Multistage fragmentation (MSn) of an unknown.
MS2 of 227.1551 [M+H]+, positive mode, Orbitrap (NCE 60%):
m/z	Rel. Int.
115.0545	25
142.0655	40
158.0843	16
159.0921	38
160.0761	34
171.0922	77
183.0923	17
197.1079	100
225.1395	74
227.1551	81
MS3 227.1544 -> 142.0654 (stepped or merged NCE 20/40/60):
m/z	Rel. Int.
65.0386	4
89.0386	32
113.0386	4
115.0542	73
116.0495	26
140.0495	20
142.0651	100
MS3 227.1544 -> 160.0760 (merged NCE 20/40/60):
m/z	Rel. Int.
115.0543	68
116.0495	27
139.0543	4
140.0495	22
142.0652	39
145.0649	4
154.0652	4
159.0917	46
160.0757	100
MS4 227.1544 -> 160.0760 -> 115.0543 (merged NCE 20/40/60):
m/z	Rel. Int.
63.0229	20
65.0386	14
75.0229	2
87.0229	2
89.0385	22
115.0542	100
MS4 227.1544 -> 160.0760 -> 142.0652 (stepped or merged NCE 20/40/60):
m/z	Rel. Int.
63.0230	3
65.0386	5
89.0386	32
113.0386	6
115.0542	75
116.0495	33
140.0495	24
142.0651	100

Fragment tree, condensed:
C15H19N2+ -(C5H11N)-> C10H8N+
Question: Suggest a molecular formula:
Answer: C15H18N2
Question: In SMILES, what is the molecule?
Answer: Cc1cc(N2CCCCC2)nc2ccccc12
